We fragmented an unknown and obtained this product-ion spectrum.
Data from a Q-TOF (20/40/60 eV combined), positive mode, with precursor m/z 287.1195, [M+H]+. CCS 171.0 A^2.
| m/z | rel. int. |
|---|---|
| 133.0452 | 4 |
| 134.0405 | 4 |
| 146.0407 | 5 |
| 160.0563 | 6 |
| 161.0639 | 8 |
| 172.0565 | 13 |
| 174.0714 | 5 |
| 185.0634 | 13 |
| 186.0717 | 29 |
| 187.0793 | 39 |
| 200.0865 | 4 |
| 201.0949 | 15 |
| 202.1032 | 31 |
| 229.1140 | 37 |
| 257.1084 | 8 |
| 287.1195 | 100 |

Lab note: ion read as [M+H]+, so M = 287.1195 - 1.0073 = 286.1122 Da.
Within 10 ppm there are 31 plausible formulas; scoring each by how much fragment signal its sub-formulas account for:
C16H15FN2O2 +1.6 ppm, 100%
C9H12F2N8O +7.0 ppm, 100%
C11H18N4O3S +7.9 ppm, 98%
Fragments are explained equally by C16H15FN2O2 and C9H12F2N8O; identified formula C16H15FN2O2 (+1.6 ppm, RDBE 10).
Fragments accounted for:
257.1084 C15H14FN2O+, loss of formaldehyde (CH2O)
229.1140 C14H14FN2+, loss of C2H2O2
187.0793 C12H10FN+, loss of C4H6NO2
186.0717 C12H9FN+, loss of C4H7NO2
185.0634 C12H8FN+, loss of C4H8NO2
172.0565 C11H7FN+, loss of C5H9NO2
161.0639 C10H8FN+, loss of C6H8NO2
Likely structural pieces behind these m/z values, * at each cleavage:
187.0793 *c1cc(C2CC2)nc2ccc(F)cc12
186.0717 *c1cc(C2CC2)nc2ccc(F)cc12
185.0634 *c1cc(C2CC2)nc2ccc(F)cc12
Spectrum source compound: c1cc2nc(C3CC3)cc(C(=O)NC3COC3)c2cc1F, C16H15FN2O2.
